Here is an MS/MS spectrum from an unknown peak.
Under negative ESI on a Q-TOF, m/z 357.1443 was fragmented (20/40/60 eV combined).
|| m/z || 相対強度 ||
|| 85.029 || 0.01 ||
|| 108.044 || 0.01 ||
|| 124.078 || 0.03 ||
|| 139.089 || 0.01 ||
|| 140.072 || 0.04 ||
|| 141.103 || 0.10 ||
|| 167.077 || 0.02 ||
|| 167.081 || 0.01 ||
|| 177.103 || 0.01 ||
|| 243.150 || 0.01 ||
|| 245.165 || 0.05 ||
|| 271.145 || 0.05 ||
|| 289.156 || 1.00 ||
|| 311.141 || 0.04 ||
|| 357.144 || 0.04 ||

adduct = [M-H]-
fragments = 311.141 C18H19N2O3-; 289.156 C16H21N2O3-; 271.145 C16H19N2O2-; 245.165 C15H21N2O-; 141.103 C7H13N2O-; 140.072 C7H10NO2-; 124.078 C7H10NO-
formula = C19H22N2O5
rdbe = 10
groups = amide, lactam, methoxy, benzene ring, furan
smiles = C1COCCC1N1CCC(NC(=O)c2cc3cccc(OC)c3o2)C1=O
